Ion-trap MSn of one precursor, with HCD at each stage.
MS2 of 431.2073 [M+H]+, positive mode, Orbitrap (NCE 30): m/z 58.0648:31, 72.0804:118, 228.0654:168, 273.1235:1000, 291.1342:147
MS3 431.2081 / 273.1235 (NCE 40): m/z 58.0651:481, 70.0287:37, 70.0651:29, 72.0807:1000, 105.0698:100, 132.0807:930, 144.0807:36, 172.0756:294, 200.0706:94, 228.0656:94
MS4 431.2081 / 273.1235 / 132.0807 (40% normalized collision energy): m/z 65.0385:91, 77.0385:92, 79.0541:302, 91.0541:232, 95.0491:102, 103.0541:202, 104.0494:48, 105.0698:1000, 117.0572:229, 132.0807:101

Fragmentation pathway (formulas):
C25H27N4O3+, minus C10H10N2 gives C15H17N2O3+, minus C6H7NO3 gives C9H10N+
Chemical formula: C25H26N4O3
2D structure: Cc1c(C(O)=C2C(=O)C(=O)N(CCN(C)C)C2c2ccccc2)cnn1-c1ccccc1
